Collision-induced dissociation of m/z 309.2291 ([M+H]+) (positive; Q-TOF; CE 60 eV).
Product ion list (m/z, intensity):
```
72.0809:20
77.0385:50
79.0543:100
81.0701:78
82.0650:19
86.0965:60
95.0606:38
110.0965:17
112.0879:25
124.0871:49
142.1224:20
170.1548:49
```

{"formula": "C16H28N4O2", "smiles": "CCCN(CC(=O)Nc1c(C)n[nH]c1C)CC1CCCCO1"}
